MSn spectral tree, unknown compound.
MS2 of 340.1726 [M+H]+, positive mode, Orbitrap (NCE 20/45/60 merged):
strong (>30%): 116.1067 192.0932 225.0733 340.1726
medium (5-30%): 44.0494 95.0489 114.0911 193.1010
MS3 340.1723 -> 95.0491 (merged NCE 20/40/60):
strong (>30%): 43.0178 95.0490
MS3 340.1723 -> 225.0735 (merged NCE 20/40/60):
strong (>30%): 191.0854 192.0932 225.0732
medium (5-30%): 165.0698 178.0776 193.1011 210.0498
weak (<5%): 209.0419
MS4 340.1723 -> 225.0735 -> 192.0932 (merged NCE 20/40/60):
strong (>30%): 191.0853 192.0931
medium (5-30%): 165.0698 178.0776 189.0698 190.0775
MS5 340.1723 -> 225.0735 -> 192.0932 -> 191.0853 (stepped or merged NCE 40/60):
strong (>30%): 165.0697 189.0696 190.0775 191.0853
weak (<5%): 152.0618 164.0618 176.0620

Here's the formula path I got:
C21H26NOS+ -(C15H19NS)-> C6H7O+
C21H26NOS+ -(C6H13NO)-> C15H13S+ -(HS)-> C15H12+ -(H)-> C15H11+
Identify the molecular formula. C21H25NOS. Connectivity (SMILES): Cc1ccc2c(c1)C(OC1CCN(C)CC1)c1ccccc1CS2.
